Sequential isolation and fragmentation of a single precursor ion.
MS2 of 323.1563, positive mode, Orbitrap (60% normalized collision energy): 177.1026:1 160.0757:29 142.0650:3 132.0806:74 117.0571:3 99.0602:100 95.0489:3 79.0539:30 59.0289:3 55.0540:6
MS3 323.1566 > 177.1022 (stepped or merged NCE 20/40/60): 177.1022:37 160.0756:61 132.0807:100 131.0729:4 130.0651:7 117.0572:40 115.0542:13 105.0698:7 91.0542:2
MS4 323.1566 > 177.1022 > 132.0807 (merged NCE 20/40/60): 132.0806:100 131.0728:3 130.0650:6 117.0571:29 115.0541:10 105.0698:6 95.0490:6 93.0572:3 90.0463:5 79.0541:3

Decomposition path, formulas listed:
C17H21F2N2O2+ -(C7H8F2O)-> C10H13N2O+ -(CH3NO)-> C9H10N+
ADDUCT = [M+H]+
FORMULA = C17H20F2N2O2
SMILES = NC(=O)C1Cc2ccccc2N(C(=O)C2CCCC(F)(F)C2)C1
